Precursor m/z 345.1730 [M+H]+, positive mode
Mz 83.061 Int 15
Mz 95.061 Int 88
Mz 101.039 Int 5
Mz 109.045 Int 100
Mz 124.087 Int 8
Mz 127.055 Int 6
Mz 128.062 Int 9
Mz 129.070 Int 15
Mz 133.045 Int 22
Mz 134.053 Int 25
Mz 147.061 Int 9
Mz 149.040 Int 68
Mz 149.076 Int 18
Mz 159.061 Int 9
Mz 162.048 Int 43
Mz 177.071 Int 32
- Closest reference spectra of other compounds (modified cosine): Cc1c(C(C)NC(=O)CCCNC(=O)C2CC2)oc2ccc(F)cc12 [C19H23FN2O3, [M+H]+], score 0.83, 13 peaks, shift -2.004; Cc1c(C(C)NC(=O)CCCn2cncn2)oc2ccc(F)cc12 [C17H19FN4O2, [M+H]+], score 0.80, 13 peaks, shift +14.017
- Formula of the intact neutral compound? C18H21FN4O2
- Determine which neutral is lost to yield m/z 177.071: C7H12N4O
- Key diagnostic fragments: 109.045 = fluorobenzyl
- Putative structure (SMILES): Cc1c(C(C)NC(=O)N(C)Cc2cnn(C)c2)oc2ccc(F)cc12
- MS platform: Bruker timsTOF Pro 2
- CE: 60 eV
- Collision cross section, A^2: 174.1
